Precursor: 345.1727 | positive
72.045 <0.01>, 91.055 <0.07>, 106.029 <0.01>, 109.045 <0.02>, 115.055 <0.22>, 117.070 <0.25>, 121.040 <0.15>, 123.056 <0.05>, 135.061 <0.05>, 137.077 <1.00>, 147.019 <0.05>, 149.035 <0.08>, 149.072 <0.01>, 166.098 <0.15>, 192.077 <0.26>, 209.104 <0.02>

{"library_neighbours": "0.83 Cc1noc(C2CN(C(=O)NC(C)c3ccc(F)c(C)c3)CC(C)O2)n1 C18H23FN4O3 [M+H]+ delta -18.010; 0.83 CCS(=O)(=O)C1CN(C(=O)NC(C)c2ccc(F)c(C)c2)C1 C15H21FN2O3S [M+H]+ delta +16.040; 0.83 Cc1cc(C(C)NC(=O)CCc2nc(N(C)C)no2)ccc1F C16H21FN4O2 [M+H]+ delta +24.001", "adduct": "[M+H]+", "formula": "C18H21FN4O2", "smiles": "Cc1cc(F)ccc1C(C)NC(=O)Nc1ccc(C(=O)N(C)C)cn1", "instrument": "Bruker timsTOF Pro 2", "collision_energy": "40 eV", "ccs": "187.0"}
